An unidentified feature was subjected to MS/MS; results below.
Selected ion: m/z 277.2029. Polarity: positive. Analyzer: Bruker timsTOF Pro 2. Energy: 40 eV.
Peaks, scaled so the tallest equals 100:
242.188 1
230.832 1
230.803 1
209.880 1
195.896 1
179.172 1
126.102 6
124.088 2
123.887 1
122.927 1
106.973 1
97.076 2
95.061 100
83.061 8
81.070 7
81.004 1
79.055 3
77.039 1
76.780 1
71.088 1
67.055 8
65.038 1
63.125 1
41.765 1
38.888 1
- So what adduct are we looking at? [M+H]+
- Molecular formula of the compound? C15H24N4O
- Structure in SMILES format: CN(Cc1ccn(C)n1)C(=O)NC(C1CCC1)C1CC1
